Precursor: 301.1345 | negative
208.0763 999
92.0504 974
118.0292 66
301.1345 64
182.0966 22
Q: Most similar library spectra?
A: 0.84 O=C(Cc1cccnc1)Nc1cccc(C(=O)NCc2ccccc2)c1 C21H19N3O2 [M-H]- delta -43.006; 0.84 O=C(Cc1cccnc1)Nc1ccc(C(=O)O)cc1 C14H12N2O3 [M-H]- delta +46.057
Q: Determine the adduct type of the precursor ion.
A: [M-H]-
Q: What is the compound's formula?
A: C20H18N2O
Q: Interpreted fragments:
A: 208.0763 C14H10NO-, 118.0292 C7H4NO-, 92.0504 C6H6N-
Q: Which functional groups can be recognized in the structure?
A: amide; benzene ring; pyridine
Q: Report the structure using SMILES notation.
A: O=C(Cc1ccncc1)NC1CC1c1cccc2ccccc12
Q: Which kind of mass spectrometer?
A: Bruker timsTOF Pro 2
Q: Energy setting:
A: 20 eV
Q: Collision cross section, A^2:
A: 189.2
